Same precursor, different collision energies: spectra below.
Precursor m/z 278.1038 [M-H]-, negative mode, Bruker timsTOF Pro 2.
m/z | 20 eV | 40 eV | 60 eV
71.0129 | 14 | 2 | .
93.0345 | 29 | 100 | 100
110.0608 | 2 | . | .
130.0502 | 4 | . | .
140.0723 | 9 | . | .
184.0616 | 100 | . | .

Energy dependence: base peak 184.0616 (C8H10NO4-) at low CE -> 93.0345 (C6H5O-) at high CE.
1. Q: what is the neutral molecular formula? C14H17NO5
2. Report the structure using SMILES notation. O=C(O)C1COCCN1C(=O)CCOc1ccccc1
